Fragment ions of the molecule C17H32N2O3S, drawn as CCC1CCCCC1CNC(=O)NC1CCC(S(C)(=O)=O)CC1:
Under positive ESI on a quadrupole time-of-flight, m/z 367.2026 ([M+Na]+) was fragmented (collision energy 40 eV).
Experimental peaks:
strong (>30%): 367.202 [C17H32N2NaO3S+] 287.210 [C16H28N2NaO+]
medium (5-30%): 288.209 226.051 [C8H13NNaO3S+] 219.123 175.105 106.066 [C7H8N+]
weak (<5%): 329.191 [C16H29N2O3S+] 203.102 202.097 188.106 174.102 [C10H15NaO+]
